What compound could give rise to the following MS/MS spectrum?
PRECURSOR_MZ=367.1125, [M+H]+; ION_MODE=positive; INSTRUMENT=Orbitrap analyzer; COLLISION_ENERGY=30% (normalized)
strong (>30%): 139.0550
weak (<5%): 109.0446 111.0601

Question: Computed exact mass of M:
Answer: 366.1050
Question: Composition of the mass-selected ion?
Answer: C17H20FN2O4S+
Question: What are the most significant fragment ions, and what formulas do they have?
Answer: 139.0550 C8H8FO+, 111.0601 C7H8F+
Question: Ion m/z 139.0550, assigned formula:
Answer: C8H8FO+
Question: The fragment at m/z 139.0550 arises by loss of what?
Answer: C9H12N2O3S
Question: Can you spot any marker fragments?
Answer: 109.0446 = fluorobenzyl
Question: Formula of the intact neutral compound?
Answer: C17H19FN2O4S
Question: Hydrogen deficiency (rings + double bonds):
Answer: 9
Question: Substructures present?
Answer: methoxy, sulfonamide, benzene ring, pyridine, pyrrolidine, aryl fluoride
Question: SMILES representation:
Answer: COc1ccc(Cn2cccc(S(=O)(=O)N3CCCC3)c2=O)cc1F
Question: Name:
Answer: 1-[(3-FLUORO-4-METHOXYPHENYL)METHYL]-3-(PYRROLIDINE-1-SULFONYL)-1,2-DIHYDROPYRIDIN-2-ONE
